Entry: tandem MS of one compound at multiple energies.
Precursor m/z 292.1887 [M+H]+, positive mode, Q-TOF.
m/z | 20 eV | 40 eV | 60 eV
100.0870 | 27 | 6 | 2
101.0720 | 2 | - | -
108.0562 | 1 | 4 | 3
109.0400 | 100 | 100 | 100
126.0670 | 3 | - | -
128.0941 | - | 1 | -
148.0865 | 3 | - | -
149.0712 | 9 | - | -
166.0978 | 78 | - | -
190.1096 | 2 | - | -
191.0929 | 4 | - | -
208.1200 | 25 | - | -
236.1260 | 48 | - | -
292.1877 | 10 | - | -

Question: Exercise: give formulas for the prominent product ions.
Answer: 236.1260 C9H14N7O+, 166.0978 C8H12N3O+, 109.0400 C5H5N2O+
Question: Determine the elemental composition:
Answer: C13H21N7O
Question: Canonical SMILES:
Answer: CC(C)(C)n1nc(C(=O)NCC(C)c2nnn[nH]2)cc1C
